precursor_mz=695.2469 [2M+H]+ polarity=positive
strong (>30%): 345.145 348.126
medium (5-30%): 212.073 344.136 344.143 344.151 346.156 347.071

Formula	C18H21NO4S
Precursor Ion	C36H43N2O8S2+
Groups	amide, phenol, methoxy, thioether, benzene ring
Smiles	COc1ccc(SC(C)C(=O)NCc2ccc(O)c(OC)c2)cc1
Instrument	Bruker timsTOF Pro 2
Collision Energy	20 eV
Ccs	242.8
